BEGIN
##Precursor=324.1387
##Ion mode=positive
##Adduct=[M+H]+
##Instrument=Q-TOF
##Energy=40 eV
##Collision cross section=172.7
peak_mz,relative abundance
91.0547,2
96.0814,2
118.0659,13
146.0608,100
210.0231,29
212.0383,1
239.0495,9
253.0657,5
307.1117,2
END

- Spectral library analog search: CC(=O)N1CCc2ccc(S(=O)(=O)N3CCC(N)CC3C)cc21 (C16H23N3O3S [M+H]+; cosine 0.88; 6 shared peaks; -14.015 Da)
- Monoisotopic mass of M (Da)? 323.1304
- Provide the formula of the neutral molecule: C15H21N3O3S
- Give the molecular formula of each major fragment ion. 253.0657 C11H13N2O3S+, 239.0495 C10H11N2O3S+, 210.0231 C9H8NO3S+, 146.0608 C9H8NO+, 118.0659 C8H8N+
- Which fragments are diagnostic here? 91.0547 = benzyl/tropylium
- Can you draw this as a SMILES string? CC1CC(N)CCN1S(=O)(=O)c1ccc2c(c1)C(=O)NCC2
